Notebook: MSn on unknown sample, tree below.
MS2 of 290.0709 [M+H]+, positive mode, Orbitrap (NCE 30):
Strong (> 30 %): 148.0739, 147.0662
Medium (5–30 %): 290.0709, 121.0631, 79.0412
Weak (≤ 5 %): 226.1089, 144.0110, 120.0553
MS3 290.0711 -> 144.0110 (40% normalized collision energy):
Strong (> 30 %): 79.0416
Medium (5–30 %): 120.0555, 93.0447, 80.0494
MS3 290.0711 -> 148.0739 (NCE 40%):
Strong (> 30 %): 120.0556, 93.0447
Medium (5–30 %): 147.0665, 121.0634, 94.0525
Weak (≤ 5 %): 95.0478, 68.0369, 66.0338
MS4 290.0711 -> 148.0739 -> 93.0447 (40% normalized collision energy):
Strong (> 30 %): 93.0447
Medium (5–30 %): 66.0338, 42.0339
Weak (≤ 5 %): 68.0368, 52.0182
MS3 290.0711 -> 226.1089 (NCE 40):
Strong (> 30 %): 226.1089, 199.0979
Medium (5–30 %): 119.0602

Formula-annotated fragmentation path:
C12H12N5O2S+ -(C7H6N4)-> C5H6NO2S+
C12H12N5O2S+ -(C5H4NO2S)-> C7H8N4+
formula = C12H11N5O2S
smiles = Cc1cnn2cc(NS(=O)(=O)c3cccnc3)cnc12
